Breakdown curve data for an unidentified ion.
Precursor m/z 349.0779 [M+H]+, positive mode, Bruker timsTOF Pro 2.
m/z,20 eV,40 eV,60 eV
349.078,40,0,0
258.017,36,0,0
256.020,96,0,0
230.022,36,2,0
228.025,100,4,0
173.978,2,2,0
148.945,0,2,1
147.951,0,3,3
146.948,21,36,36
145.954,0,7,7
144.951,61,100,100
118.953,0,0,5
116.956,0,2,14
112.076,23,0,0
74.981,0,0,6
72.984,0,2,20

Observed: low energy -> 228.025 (C10H11ClNOS+) base peak; high energy -> 144.951 (C5H2ClOS+) base peak.
Fragmentation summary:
256.020 C11H11ClNO2S+; 228.025 C10H11ClNOS+; 144.951 C5H2ClOS+; 116.956 C4H2ClS+; 112.076 C6H10NO+
Give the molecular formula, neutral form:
C17H17ClN2O2S
Proposed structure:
O=C(Nc1ccccc1)C1CCN(C(=O)c2ccc(Cl)s2)CC1
